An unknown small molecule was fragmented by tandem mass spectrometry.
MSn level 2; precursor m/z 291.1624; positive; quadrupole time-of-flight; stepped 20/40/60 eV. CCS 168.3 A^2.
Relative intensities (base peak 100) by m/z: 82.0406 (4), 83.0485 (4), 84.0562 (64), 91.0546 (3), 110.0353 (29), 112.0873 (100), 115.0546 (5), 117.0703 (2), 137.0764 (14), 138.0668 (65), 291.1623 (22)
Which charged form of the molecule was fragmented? [M+H]+. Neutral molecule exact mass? 290.1543. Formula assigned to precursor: C15H20FN4O+. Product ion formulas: 138.0668 C6H8N3O+, 112.0873 C5H10N3+, 84.0562 C3H6N3+. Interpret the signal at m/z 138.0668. C6H8N3O+. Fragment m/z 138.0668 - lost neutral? C9H12FN. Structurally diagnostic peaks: 91.0546 = benzyl/tropylium. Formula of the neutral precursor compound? C15H19FN4O. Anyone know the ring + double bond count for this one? 8. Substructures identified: urea, benzene ring, pyrazole, aryl fluoride. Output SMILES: CCn1nccc1NC(=O)NC(C)c1ccc(C)c(F)c1.
